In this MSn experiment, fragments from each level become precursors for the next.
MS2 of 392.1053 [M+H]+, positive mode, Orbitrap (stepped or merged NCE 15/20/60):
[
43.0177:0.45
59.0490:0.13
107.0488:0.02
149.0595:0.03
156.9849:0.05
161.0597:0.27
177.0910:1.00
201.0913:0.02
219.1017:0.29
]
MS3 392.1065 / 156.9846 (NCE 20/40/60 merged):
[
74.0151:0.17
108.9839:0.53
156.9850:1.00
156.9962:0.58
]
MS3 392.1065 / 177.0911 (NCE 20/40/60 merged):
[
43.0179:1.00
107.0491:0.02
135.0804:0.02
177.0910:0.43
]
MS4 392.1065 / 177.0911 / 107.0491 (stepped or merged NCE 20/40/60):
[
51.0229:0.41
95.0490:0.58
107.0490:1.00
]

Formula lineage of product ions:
C20H20ClFNO4+, minus C13H17NO3 gives C7H3ClFO+
C20H20ClFNO4+, minus C9H7ClFNO2 gives C11H13O2+, minus C4H6O gives C7H7O+
Proposed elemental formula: C20H19ClFNO4. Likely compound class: 1-benzopyrans. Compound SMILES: CC1(C)Oc2ccc(C(C)=O)cc2C(NC(=O)c2ccc(F)c(Cl)c2)C1O. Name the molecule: Tonabersat.
